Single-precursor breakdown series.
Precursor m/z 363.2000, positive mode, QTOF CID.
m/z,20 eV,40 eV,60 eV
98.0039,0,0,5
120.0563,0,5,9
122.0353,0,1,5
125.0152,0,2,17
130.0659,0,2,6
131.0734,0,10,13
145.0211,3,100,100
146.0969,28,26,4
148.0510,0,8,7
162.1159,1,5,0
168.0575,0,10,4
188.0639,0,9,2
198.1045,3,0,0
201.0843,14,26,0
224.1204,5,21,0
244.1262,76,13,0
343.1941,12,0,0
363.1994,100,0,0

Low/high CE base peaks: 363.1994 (C19H25F2N4O+) / 145.0211 (C5H3F2N2O+).
Question: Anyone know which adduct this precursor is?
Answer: [M+H]+
Question: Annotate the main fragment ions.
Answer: 343.1941 C19H24FN4O+; 244.1262 C11H16F2N3O+; 224.1204 C11H15FN3O+; 201.0843 C9H11F2N2O+; 168.0575 C7H7FN3O+; 146.0969 C10H12N+; 145.0211 C5H3F2N2O+; 125.0152 C5H2FN2O+
Question: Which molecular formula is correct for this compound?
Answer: C19H24F2N4O
Question: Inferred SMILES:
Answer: CC(C)Cn1ncc(C(=O)N2CCN(C)c3ccccc3C2)c1C(F)F
